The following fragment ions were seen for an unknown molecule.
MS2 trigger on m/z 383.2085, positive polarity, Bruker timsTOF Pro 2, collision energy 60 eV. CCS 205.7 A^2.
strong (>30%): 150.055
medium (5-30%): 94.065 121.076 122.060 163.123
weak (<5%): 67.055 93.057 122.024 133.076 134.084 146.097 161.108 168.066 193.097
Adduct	[M+H]+
Neutral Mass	382.2005
Precursor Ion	C21H27N4O3+
Fragments	163.123 C10H15N2+; 161.108 C10H13N2+; 150.055 C8H8NO2+; 122.060 C7H8NO+; 122.024 C6H4NO2+; 121.076 C7H9N2+; 94.065 C6H8N+
Formula	C21H26N4O3
Rdbe	11
Groups	amide, aniline nitrogen, benzene ring, pyrrolidine
Smiles	CC(NC(=O)c1coc(C2CCC2)n1)C(=O)Nc1cccc(N2CCCC2)c1
